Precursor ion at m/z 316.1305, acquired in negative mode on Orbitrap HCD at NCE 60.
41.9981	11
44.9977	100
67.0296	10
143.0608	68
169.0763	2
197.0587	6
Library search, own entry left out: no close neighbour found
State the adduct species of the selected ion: [M+HCOO]-
What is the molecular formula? C15H17N3O2
Annotated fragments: 143.0608 C9H7N2-, 67.0296 C3H3N2-, 41.9981 CNO-
Do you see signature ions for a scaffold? 41.9981 = cyanate
What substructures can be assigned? amide, alcohol, benzene ring, imidazole
What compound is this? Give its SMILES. CC(NC(=O)C1(O)CC1)c1ccc(-n2ccnc2)cc1
